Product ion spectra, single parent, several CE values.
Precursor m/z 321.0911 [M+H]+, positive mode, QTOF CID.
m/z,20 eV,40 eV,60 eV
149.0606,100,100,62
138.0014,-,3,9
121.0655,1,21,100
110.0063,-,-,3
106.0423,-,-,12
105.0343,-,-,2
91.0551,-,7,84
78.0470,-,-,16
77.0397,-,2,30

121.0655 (C8H9O+) becomes the base peak at high energy, while 149.0606 (C9H9O2+) holds that role at low energy.
fragments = 149.0606 C9H9O2+, 121.0655 C8H9O+, 106.0423 C7H6O+, 91.0551 C7H7+, 78.0470 C6H6+, 77.0397 C6H5+
formula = C15H16N2O4S
smiles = C(Cc1nc(C(=O)O)cs1)NC(=O)c1ccc(OC)cc1C
